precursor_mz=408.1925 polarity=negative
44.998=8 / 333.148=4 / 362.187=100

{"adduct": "[M+HCOO]-", "formula": "C22H25N3O2", "fragments": "362.187 C22H24N3O2-", "smiles": "CCOc1cccc2[nH]cc(CC(=O)NCC3(c4ccccn4)CCC3)c12", "name": "2-(4-ethoxy-1H-indol-3-yl)-N-{[1-(pyridin-2-yl)cyclobutyl]methyl}acetamide", "instrument": "Orbitrap ID-X", "collision_energy": "NCE 20%"}
